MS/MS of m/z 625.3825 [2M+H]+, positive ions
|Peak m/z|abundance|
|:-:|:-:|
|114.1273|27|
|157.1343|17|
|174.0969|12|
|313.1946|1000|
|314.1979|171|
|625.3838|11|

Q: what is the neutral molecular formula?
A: C16H28N2O2S
Q: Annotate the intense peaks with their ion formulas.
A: 313.1946 C16H29N2O2S+
Q: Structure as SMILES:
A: CCCC1(CNC(=O)NC2CCOC3(CCSC3)C2)CC1
Q: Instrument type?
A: Bruker timsTOF Pro 2
Q: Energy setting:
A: 20 eV
Q: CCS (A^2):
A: 255.9
